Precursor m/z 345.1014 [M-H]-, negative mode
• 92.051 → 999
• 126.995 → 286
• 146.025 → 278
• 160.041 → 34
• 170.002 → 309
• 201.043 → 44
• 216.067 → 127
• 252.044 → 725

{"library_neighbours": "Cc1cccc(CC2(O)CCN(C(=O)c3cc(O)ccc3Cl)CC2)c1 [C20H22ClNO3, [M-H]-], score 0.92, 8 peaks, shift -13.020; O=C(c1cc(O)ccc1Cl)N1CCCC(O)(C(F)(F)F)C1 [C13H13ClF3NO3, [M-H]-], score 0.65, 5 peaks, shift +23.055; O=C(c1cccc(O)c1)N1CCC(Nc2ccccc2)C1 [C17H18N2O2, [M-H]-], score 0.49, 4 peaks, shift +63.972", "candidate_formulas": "C18H19ClN2O3 (+0.7 ppm), C17H24Cl2O3 (-4.5 ppm), C13H25ClF2N2S2 (-8.4 ppm); 90 CHNOPSFCl formulas within 10 ppm", "formula": "C18H19ClN2O3", "fragments": "252.044 C12H11ClNO3-, 170.002 C7H5ClNO2-, 92.051 C6H6N-", "smiles": "c1cc(CC2(O)CCN(C(=O)c3cc(O)ccc3Cl)CC2)ccn1", "name": "1-(2-chloro-5-hydroxybenzoyl)-4-[(pyridin-4-yl)methyl]piperidin-4-ol", "instrument": "Bruker timsTOF Pro 2", "collision_energy": "40 eV", "ccs": "187.2"}
